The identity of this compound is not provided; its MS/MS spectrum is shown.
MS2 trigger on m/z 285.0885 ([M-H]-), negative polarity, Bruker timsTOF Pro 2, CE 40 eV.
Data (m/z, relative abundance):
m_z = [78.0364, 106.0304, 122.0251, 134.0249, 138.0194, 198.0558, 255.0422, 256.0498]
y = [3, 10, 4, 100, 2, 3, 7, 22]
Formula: C15H14N2O4
Name: N-(4-ethoxyphenyl)-4-nitrobenzamide
Smiles: CCOc1ccc(NC(=O)c2ccc([N+](=O)[O-])cc2)cc1
